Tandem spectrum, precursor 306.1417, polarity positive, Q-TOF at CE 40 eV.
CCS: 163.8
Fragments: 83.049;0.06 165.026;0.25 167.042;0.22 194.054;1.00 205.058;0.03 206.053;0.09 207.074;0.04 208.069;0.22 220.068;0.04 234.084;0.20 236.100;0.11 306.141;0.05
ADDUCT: [M+H]+
FORMULA: C16H17F2N3O
SMILES: Fc1cc2ncc(N(CC3CCOC3)C3CC3)nc2cc1F
